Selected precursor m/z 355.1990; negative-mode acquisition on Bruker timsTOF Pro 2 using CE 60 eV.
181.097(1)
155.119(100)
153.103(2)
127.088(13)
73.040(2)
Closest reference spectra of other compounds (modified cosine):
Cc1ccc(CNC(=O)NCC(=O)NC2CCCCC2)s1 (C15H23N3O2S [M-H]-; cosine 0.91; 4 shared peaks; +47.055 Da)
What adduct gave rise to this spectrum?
[M+HCOO]-
Neutral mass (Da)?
310.2005
Elemental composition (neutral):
C15H26N4O3
Fragment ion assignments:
155.119 C8H15N2O-; 127.088 C6H11N2O-
Connectivity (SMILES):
O=C(CNC(=O)NCCNC(=O)C1CC1)NC1CCCCC1
